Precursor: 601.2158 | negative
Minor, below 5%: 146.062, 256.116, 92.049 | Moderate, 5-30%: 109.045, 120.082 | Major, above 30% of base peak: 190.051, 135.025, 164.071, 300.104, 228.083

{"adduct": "[2M-H]-", "formula": "C17H16FNO3", "fragments": "300.104 C17H15FNO3-, 228.083 C14H11FNO-, 190.051 C10H8NO3-, 164.071 C9H10NO2-, 135.025 C8H4FO-", "smiles": "O=C(O)CCc1ccc(NC(=O)Cc2ccc(F)cc2)cc1", "instrument": "Bruker timsTOF Pro 2", "collision_energy": "60 eV", "ccs": "230.8"}
